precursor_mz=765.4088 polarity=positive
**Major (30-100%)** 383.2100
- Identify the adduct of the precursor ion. [2M+H]+
- What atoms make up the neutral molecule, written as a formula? C21H26N4O3
- Instrument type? Bruker timsTOF Pro 2
- Energy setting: 20 eV
- CCS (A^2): 281.6
